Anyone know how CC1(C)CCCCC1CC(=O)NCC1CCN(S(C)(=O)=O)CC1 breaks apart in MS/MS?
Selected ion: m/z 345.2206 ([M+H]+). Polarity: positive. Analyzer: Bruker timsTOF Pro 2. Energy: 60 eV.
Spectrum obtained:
67.0543;30 68.0498;34 69.0700;999 79.0542;24 81.0710;24 82.0653;103 83.0853;196 96.0808;234 97.0887;373 98.0966;792 108.0112;155 111.1170;208 112.0221;40 122.0274;109 141.0250;21 176.0742;951 178.0689;40
CCS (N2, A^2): 183.5
